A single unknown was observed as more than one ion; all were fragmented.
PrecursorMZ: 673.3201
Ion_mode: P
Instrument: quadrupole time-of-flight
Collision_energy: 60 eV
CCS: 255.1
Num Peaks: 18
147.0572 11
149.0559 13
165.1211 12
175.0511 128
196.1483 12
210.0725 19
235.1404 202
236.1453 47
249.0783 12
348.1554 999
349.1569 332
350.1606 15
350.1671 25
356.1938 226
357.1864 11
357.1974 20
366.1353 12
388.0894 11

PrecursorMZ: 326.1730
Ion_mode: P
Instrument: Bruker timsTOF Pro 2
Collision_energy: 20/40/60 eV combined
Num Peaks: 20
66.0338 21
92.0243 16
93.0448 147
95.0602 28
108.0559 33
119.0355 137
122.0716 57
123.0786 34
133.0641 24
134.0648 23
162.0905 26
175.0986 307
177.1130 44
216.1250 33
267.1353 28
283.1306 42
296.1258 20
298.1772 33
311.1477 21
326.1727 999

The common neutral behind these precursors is 325.1654 from 673.3201 as [2M+Na]+, 325.1657 from 326.1730 as [M+H]+.
{"formula": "C16H19N7O", "fragments": "from the [M+H]+ precursor, 177.1130 C9H13N4+; 175.0986 C9H11N4+; 122.0716 C6H8N3+; 119.0355 C5H3N4+; 93.0448 C5H5N2+", "smiles": "N(C)(Cc1cnccn1)C(=O)c1cc(C(C)(C)C)n2ncnc2n1"}
